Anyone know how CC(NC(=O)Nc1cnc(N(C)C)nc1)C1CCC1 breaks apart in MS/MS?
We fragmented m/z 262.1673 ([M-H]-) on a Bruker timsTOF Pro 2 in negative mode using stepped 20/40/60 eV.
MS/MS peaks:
137.0828 = 100
122.0594 = 78
121.0520 = 13
262.1671 = 5
